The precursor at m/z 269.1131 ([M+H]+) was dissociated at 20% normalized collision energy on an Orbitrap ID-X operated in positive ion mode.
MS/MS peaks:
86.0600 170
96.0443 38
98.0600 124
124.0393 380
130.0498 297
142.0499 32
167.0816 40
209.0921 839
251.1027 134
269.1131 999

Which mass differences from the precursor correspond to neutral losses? C2H4O2 (acetic acid) to 209.0921
Deduce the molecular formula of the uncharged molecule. C12H16N2O5
Connectivity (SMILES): Cc1nc(C)c(C(=O)N2CCOCC2CC(=O)O)o1
